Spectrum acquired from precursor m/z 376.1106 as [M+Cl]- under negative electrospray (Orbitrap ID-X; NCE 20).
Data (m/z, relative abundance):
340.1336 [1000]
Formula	C15H23N3O4S
Neutral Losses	ClH (hydrogen chloride) to 340.1336
Groups	aniline nitrogen, sulfonamide, urea, benzene ring
Name	N-[(3-methanesulfonamidophenyl)methyl]-2-methyl-1,4-oxazepane-4-carboxamide
Smiles	CC1CN(C(=O)NCc2cccc(NS(C)(=O)=O)c2)CCCO1
